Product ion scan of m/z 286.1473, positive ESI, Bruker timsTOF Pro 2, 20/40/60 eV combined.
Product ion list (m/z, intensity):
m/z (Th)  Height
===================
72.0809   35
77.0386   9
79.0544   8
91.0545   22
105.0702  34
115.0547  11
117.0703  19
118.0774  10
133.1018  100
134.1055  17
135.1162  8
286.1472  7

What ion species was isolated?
[M+H]+
Possible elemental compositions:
C14H23NO3S (+0.6 ppm), C12H25F2NS2 (+1.3 ppm), C7H23N7OS2 (-1.8 ppm), C14H20FNO4 (+8.4 ppm), C13H26Cl2FN (-9.2 ppm); 22 CHNOPSFCl formulas within 10 ppm
Neutral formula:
C14H23NO3S
Elucidated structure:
C(C)C(CO)NS(=O)(=O)c1c(C)c(C)cc(C)c1C
